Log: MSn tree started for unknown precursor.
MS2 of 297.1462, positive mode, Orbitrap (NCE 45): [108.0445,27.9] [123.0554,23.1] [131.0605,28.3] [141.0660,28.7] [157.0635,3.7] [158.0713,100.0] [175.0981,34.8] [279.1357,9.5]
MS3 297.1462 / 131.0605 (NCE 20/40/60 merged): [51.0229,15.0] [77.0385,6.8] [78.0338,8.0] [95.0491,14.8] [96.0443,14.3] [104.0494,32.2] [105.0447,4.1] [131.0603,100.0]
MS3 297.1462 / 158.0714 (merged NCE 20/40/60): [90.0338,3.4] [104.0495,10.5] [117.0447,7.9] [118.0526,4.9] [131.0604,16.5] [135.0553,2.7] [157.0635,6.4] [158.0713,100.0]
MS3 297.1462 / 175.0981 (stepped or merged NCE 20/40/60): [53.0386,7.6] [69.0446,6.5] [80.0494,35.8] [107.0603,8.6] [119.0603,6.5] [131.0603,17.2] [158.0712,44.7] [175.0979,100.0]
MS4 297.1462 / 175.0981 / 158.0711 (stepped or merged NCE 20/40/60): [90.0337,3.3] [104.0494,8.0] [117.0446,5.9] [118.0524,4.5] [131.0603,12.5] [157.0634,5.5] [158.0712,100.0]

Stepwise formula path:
C15H17N6O+, minus C6H9N3O gives C9H8N3+
C15H17N6O+, minus C6H6N2O gives C9H11N4+, minus H3N gives C9H8N3+
1. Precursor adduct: [M+H]+
2. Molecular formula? C15H16N6O
3. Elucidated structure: C(C)c1cc(C(=O)NCc2cccnc2-n2ccnc2)n[nH]1
